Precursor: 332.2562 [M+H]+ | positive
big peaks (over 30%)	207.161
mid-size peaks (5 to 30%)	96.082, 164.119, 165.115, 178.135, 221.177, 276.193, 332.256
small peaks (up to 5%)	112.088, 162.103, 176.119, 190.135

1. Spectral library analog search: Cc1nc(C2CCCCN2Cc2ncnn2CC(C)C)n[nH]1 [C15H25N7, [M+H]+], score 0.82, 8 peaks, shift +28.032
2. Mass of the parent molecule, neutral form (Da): 331.2484
3. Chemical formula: C17H29N7
4. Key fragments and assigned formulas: 276.193 C13H22N7+, 207.161 C11H19N4+, 165.115 C8H13N4+
5. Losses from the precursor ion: C4H8 (butene) to 276.193
6. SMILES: CC(C)c1nc(C2CCCCN2Cc2ncnn2C(C)(C)C)n[nH]1
7. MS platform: Bruker timsTOF Pro 2
8. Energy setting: 20/40/60 eV combined
9. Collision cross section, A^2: 181.9
